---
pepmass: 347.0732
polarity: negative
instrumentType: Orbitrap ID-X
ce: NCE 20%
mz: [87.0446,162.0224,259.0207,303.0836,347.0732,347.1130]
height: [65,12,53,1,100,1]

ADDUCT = [M-H]-
FORMULA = C13H20N2O5S2
NAME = 2-{4-hydroxy-1-[(2-methyl-1,3-thiazol-5-yl)sulfonyl]piperidin-4-yl}-2-methylpropanoic acid
SMILES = Cc1ncc(S(=O)(=O)N2CCC(O)(C(C)(C)C(=O)O)CC2)s1
